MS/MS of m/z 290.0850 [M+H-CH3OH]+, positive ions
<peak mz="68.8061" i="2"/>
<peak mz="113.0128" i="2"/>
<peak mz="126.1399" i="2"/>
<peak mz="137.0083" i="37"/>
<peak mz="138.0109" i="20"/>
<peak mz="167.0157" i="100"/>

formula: C16H19NO4S
fragments: 167.0157 C8H7O2S+
groups: amide; methoxy; furan; thiophene
smiles: COCC(NC(=O)c1cc2c(s1)CCOC2)c1ccc(C)o1
name: N-[2-methoxy-1-(5-methylfuran-2-yl)ethyl]-4H,6H,7H-thieno[3,2-c]pyran-2-carboxamide
instrument: Bruker timsTOF Pro 2
collision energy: 20/40/60 eV combined
ccs: 166.8
